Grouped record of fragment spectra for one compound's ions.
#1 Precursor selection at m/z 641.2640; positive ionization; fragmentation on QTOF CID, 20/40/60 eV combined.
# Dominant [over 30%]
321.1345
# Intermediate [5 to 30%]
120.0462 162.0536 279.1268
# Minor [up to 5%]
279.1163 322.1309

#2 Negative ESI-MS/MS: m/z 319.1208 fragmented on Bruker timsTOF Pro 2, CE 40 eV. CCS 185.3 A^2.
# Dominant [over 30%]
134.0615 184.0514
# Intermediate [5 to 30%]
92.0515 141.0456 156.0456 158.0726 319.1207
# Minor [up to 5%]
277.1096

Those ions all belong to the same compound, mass 320.1284 from 641.2640 as [2M+H]+; 320.1281 from 319.1208 as [M-H]-.
What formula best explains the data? C18H16N4O2. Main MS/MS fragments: from the [M-H]- precursor, 184.0514 C10H6N3O-; 158.0726 C9H8N3-; 141.0456 C9H5N2-; 134.0615 C8H8NO-; 92.0515 C6H6N-. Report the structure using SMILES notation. CC(=O)Nc1ccc(C(=O)Nc2ccc(-c3cc[nH]n3)cc2)cc1.
